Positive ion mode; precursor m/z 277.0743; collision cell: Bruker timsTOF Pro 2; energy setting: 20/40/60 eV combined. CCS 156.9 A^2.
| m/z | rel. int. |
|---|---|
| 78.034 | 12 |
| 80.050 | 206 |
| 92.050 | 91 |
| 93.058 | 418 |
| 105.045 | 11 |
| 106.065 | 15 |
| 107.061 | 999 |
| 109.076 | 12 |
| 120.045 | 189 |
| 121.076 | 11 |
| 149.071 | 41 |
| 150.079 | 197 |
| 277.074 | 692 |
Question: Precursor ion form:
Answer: [M+H]+
Question: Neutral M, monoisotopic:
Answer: 276.0666
Question: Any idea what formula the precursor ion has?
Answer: C14H14ClN2O2+
Question: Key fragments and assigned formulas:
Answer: 107.061 C6H7N2+, 93.058 C6H7N+, 80.050 C5H6N+
Question: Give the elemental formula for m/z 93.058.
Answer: C6H7N+
Question: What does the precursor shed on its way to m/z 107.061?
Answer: C8H7ClO2
Question: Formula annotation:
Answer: C14H13ClN2O2
Question: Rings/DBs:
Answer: 9
Question: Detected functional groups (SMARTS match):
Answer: amide; benzene ring; pyridine; aryl chloride
Question: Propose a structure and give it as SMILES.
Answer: O=C(COc1ccc(Cl)cc1)NCc1cccnc1
